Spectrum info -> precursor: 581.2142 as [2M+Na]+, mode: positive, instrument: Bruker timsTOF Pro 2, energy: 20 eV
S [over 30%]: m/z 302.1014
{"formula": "C15H13N5O", "fragments": "302.1014 C15H13N5NaO+"}
